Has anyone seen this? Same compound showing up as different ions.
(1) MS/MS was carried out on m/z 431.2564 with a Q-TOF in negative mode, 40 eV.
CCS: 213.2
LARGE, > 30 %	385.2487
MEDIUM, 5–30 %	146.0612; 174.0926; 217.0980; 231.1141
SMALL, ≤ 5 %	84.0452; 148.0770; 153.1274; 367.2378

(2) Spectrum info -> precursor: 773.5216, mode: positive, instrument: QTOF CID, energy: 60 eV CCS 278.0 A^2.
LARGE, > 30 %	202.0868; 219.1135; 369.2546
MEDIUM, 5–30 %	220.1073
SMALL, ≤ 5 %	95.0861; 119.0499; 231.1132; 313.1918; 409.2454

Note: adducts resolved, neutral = 386.2582 from 431.2564 as [M+HCOO]-, 386.2572 from 773.5216 as [2M+H]+.
FORMULA	C23H34N2O3
FRAGMENTS	from the [M+HCOO]- precursor, 385.2487 C23H33N2O3-; 231.1141 C13H15N2O2-; 217.0980 C12H13N2O2-; 174.0926 C11H12NO-; 146.0612 C9H8NO-
SMILES	CC(C)(C)C1CCC(O)(CNC(=O)c2cccc(CN3CCCC3=O)c2)CC1
